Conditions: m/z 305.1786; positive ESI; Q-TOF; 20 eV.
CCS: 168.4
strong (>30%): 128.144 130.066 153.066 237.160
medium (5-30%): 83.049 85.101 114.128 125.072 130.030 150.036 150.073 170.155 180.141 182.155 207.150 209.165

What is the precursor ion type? [M+H]+. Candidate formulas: C13H22F2N4O2 (+0.8 ppm), C15H28O4S (+1.6 ppm), C8H23ClF2N8 (+3.6 ppm); 17 CHNOPSFCl formulas within 10 ppm. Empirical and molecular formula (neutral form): C13H22F2N4O2. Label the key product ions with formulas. 128.144 C8H18N+; 114.128 C7H16N+; 85.101 C6H13+. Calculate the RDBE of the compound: 4. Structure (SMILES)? CCC(CC)CN(CC)C(=O)c1cn(C(F)(F)CO)nn1.
